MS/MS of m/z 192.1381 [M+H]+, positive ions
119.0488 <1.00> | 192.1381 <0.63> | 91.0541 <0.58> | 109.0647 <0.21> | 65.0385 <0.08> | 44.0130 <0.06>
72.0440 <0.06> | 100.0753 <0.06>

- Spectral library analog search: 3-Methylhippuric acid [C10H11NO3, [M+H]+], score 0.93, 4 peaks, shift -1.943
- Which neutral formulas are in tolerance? C12H17NO (-1.0 ppm)
- Formula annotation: C12H17NO
- Fragment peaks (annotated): 119.0488 C8H7O+, 91.0541 C7H7+, 72.0440 C3H6NO+
- Does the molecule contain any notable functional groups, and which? amide, benzene ring
- Proper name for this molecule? Diethyltoluamide
- Assigned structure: CCN(CC)C(=O)c1cccc(C)c1
- MS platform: Orbitrap ID-X
- CE: stepped or merged NCE 20/30/60
